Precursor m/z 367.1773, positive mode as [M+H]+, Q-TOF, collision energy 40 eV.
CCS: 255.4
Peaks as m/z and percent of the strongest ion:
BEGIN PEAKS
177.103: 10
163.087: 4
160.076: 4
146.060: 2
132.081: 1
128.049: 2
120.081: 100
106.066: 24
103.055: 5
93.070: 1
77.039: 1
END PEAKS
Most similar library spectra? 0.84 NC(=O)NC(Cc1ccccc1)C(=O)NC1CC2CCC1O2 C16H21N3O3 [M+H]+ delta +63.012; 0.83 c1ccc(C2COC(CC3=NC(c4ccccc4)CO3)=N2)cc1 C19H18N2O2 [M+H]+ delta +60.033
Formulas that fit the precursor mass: C20H22N4O3 (+2.3 ppm), C16H27FO8 (+2.8 ppm), C20H22F4N2 (-5.2 ppm), C17H32ClO4P (-7.2 ppm), C15H20F2N8O (-7.6 ppm); 62 CHNOPSFCl formulas within 10 ppm
Candidate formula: C20H22N4O3
Any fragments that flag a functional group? 120.081 = phenylalanine immonium
In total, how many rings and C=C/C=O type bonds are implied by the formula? 12
What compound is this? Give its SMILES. NC(=O)NC(Cc1ccccc1)C(=O)NC1CCN(c2ccccc2)C1=O
Compound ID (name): 2-(carbamoylamino)-N-(2-oxo-1-phenylpyrrolidin-3-yl)-3-phenylpropanamide
